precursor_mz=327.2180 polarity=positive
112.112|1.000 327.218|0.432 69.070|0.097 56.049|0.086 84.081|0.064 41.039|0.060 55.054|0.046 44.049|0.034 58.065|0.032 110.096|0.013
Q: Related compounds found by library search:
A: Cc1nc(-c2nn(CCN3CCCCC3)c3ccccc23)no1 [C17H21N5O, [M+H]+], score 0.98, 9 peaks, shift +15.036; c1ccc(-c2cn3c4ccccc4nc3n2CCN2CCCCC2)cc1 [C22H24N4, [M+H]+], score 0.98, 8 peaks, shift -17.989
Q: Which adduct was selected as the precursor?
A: [M+H]+
Q: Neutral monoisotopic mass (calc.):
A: 326.2107
Q: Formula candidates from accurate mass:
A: C19H26N4O (+0.2 ppm), C11H28ClFN8 (-0.7 ppm), C16H27FN4O2 (-3.3 ppm); 12 CHNOPSFCl formulas within 5 ppm
Q: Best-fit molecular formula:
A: C19H26N4O
Q: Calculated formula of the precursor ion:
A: C19H27N4O+
Q: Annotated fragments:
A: 112.112 C7H14N+; 84.081 C5H10N+; 69.070 C5H9+; 58.065 C3H8N+; 56.049 C3H6N+; 55.054 C4H7+; 44.049 C2H6N+; 41.039 C3H5+
Q: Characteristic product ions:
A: 84.081 = tetrahydropyridinium (piperidine type)
Q: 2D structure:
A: Cc1cccc(C)c1NC(=O)c1cnn(CCN2CCCCC2)c1
Q: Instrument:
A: Orbitrap ID-X, MSn scans merged into one pseudo-MS2
Q: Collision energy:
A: merged NCE 20/30/40/45/60
